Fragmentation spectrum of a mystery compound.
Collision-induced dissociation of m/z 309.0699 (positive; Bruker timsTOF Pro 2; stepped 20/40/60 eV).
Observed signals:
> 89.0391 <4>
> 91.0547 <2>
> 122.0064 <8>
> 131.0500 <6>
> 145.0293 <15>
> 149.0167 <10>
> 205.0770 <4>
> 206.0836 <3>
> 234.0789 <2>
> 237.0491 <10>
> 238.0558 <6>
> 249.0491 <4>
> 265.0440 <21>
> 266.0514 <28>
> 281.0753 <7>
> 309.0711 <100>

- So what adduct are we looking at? [M+H]+
- From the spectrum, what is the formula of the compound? C17H12N2O2S
- Translate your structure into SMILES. COc1ccccc1C=c1sc2nc3ccccc3n2c1=O
